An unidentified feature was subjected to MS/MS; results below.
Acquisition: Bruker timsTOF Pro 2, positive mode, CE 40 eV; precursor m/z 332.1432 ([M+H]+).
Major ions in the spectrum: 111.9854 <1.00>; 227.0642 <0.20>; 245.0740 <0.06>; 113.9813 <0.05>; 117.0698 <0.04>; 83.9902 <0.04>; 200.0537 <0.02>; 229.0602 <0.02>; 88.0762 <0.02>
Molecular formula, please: C17H21N3O2S
In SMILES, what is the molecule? Cc1cccc(C(CNC(=O)c2cscn2)N2CCOCC2)c1
Compound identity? N-[2-(3-methylphenyl)-2-(morpholin-4-yl)ethyl]-1,3-thiazole-4-carboxamide
